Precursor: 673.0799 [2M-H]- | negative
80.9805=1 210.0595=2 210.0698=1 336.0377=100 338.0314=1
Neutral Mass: 337.0442
Formula: C15H15NO4S2
Fragments: 336.0377 C15H14NO4S2-
Smiles: c1cccc2c1C(C)CCN2S(=O)(=O)c1cc(C(=O)O)cs1
Instrument: Bruker timsTOF Pro 2
Collision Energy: 20 eV
Ccs: 237.9
